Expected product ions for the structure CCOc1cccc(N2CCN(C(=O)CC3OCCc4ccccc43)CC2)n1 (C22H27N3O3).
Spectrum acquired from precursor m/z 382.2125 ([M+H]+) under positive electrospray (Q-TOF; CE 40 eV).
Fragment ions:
major, > 30 %:
133.065
moderate, 5–30 %:
105.070, 137.071, 165.103, 206.093, 208.145, 234.125
minor, ≤ 5 %:
115.055, 129.070, 163.087, 164.083, 180.114, 192.114
Ion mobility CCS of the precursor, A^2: 189.0
